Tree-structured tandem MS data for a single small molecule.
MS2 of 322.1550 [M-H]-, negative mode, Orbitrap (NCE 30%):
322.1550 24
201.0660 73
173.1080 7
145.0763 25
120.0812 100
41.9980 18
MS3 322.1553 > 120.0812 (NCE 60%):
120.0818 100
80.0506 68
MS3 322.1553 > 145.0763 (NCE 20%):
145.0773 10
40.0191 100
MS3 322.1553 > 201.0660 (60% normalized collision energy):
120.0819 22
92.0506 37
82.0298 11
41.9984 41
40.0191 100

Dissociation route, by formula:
C19H20N3O2- -(C11H10N2O2)-> C8H10N-
C19H20N3O2- -(C10H11NO2)-> C9H9N2-
C19H20N3O2- -(C8H11N)-> C11H9N2O2-
Top-ranked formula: C19H21N3O2
Name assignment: 1-(3,5-DIMETHYLPHENYL)-3-(2-OXO-1-PHENYLPYRROLIDIN-3-YL)UREA
Proposed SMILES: Cc1cc(C)cc(NC(=O)NC2CCN(c3ccccc3)C2=O)c1
